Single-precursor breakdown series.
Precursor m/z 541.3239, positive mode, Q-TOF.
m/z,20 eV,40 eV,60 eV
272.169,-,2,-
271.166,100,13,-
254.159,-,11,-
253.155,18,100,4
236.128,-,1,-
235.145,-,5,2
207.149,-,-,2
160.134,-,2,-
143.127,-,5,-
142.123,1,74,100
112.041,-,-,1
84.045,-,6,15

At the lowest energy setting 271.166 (C13H23N2O4+) is the base peak; at the highest, 142.123 (C8H16NO+) is.
adduct: [2M+H]+
fragments: 271.166 C13H23N2O4+; 253.155 C13H21N2O3+; 142.123 C8H16NO+; 84.045 C4H6NO+
formula: C13H22N2O4
smiles: CC(C)CC(CNC(=O)C1CCC(=O)N1)CC(=O)O
name: (3S)-5-methyl-3-{[(5-oxopyrrolidin-2-yl)formamido]methyl}hexanoic acid
